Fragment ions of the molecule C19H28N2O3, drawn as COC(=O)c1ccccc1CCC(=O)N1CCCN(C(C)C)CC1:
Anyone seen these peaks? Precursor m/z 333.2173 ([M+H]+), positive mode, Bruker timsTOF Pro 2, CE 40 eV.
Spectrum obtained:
**tall** 131.0494 [C9H7O+] 143.1548 [C8H19N2+] 159.0446 [C10H7O2+] 163.0759 [C10H11O2+]
**medium** 101.1081 [C5H13N2+] 103.0547 [C8H7+] 133.0652 [C9H9O+] 140.1314 [C8H16N2+] 204.1024 [C12H14NO2+] 259.1450 [C15H19N2O2+] 301.1916 [C18H25N2O2+]
Collision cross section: 169.6
